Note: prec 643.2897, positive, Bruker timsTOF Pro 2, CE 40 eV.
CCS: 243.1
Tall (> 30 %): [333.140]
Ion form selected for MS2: [2M+Na]+. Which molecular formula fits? C16H20F2N2O2.
